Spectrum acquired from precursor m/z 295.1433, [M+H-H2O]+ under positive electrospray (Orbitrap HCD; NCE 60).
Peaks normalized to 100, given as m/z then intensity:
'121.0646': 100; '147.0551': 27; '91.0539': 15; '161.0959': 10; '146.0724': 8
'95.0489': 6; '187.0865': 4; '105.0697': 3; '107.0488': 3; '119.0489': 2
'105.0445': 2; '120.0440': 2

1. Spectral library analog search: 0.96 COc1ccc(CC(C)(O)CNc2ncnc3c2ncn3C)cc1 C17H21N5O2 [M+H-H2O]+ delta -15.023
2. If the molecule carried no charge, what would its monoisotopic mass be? 312.1474
3. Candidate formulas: C11H17FN8O2 (+2.4 ppm), C18H20N2O3 (-2.6 ppm), C9H22FN6O3P (-2.9 ppm); 17 CHNOPSFCl formulas within 5 ppm
4. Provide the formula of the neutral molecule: C18H20N2O3
5. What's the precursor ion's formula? C18H19N2O2+
6. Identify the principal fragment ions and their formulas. 187.0865 C11H11N2O+; 161.0959 C11H13O+; 147.0551 C8H7N2O+; 146.0724 C10H10O+; 121.0646 C8H9O+; 105.0697 C8H9+; 95.0489 C6H7O+; 91.0539 C7H7+
7. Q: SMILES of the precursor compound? COc1ccc(CC(C)(O)CNc2nc3ccccc3o2)cc1
